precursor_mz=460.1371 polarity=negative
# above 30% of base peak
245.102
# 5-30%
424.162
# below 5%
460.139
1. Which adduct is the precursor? [M+Cl]-
2. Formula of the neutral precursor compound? C19H22F3N5O3
3. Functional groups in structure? methoxy; urea; benzene ring; piperidine; pyrimidine; trifluoromethyl
4. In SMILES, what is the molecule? COc1ccc(NC(=O)N2CCC(Nc3cc(C(F)(F)F)ncn3)CC2)cc1OC
5. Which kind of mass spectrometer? Orbitrap ID-X
6. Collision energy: NCE 20
